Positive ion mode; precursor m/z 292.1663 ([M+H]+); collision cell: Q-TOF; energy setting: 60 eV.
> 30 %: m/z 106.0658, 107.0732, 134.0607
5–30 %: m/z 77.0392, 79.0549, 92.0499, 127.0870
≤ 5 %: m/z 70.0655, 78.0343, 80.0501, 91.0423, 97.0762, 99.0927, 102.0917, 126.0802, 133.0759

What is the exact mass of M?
291.1583
Report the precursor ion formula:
C15H22N3O3+
List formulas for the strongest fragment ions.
134.0607 C8H8NO+; 107.0732 C7H9N+; 106.0658 C7H8N+; 92.0499 C6H6N+; 77.0392 C6H5+
Determine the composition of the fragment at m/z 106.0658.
C7H8N+
Neutral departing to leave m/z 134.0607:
C7H14N2O2
What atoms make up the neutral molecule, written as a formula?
C15H21N3O3
How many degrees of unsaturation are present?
7
Present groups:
amide, lactam, methoxy, pyridine, piperazine
What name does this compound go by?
1-(2-methoxyethyl)-4-[2-(6-methylpyridin-3-yl)acetyl]piperazin-2-one
Give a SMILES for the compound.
COCCN1CCN(C(=O)Cc2ccc(C)nc2)CC1=O
